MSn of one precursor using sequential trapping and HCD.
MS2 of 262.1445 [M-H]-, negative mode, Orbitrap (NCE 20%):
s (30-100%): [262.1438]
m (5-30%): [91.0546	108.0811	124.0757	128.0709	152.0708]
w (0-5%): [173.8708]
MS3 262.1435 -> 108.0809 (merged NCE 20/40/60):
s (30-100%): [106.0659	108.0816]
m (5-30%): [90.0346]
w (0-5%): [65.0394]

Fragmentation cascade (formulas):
C15H20NO3- -(C8H10O3)-> C7H10N-
Composition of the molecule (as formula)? C15H21NO3. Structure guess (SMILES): O=C(O)C1(NC(CO)Cc2ccccc2)CCCC1.
